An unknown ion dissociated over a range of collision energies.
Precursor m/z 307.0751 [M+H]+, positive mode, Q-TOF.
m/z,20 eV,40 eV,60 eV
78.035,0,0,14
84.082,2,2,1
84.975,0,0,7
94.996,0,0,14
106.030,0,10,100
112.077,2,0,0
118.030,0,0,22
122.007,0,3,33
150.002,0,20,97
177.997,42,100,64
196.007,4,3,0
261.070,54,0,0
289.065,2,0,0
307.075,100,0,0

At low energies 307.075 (C14H15N2O4S+) dominates the spectrum; 106.030 (C6H4NO+) does so at high energies.
{"formula": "C14H14N2O4S", "smiles": "CC1(C(=O)O)CCN(C(=O)c2csc(-c3ccoc3)n2)C1"}
